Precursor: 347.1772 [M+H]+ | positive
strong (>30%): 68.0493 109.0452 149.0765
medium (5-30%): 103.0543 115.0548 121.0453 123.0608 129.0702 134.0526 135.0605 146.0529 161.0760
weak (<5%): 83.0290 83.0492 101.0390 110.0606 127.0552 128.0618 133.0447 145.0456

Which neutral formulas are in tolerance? C20H27O3P (+0.4 ppm), C13H29Cl2FN4O (-0.9 ppm), C19H23FN2O3 (+1.9 ppm), C15H27F4O2P (+4.2 ppm), C19H26N2O2S (-4.6 ppm); 57 CHNOPSFCl formulas within 10 ppm. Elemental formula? C19H23FN2O3. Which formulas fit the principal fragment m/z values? 149.0765 C10H10F+, 109.0452 C7H6F+, 68.0493 C4H6N+. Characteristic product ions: 109.0452 = fluorobenzyl. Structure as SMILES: c1cc(F)cc(C2(C(=O)N(C)Cc3c(C)noc3C)CCOCC2)c1. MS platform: Bruker timsTOF Pro 2. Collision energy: 60 eV. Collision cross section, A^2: 178.5.
